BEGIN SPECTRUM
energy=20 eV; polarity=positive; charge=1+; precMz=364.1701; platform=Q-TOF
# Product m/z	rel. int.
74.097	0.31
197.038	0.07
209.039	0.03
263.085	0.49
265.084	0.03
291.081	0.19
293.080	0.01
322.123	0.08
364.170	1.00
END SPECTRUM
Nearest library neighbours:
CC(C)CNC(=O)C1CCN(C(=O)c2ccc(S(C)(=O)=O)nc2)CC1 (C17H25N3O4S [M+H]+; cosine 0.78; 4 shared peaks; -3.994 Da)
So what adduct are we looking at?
[M+H]+
Candidate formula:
C18H25N3O3S
Precursor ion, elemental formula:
C18H26N3O3S+
Assigned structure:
CN(C(=O)C1CCN(S(=O)(=O)c2cccc(C)c2C#N)CC1)C(C)C
Q: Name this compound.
1-(2-cyano-3-methylbenzenesulfonyl)-N-methyl-N-(propan-2-yl)piperidine-4-carboxamide
